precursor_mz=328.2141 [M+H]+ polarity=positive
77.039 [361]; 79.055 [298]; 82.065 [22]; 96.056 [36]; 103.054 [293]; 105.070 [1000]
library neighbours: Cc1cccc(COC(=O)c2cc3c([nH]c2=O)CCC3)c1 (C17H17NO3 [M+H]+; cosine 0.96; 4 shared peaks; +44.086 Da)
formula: C18H25N5O
fragments: 105.070 C8H9+, 103.054 C8H7+, 96.056 C4H6N3+, 79.055 C6H7+, 77.039 C6H5+
smiles: CC(C(=O)NCC1CCN(CCc2ccccc2)C1)n1cncn1
instrument: Bruker timsTOF Pro 2
collision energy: 60 eV
ccs: 178.7
